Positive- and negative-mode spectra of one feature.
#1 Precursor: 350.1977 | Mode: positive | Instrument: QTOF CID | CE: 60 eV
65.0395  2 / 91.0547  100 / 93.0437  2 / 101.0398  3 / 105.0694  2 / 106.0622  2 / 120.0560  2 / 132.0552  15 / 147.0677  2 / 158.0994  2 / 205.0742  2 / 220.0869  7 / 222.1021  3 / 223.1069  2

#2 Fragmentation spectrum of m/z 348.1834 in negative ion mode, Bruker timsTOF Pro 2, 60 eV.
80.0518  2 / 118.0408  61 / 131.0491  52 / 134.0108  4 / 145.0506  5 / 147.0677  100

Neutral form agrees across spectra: 349.1904 from 350.1977 as [M+H]+; 349.1907 from 348.1834 as [M-H]-.
Formula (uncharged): C20H23N5O
What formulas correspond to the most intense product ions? from the [M+H]+ precursor, 132.0552 C7H6N3+; 91.0547 C7H7+
Proposed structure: CC1CN(Cc2ccccc2)CC1C(=O)NCc1nc2cccnc2[nH]1
